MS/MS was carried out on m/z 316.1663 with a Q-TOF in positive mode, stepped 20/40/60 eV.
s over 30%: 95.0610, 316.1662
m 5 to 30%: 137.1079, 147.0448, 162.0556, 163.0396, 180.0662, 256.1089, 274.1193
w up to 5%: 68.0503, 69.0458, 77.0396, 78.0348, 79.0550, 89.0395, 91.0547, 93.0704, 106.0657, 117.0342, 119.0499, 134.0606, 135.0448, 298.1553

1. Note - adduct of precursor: [M+H]+
2. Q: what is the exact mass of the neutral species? 315.1583
3. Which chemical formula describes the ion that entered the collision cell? C17H22N3O3+
4. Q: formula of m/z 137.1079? C8H13N2+
5. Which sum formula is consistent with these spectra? C17H21N3O3
6. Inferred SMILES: Cc1cc(C(=O)O)cc(C(=O)NC(C)c2cnn(C(C)C)c2)c1
